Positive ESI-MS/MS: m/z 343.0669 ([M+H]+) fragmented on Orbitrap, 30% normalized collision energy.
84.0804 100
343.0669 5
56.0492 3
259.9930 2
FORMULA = C14H19IN2
SMILES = Ic1cccc2c1CCN(C1CCCNC1)C2
NAME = 5-Iodo-2-(piperidin-3-yl)-1,2,3,4-tetrahydroisoquinoline
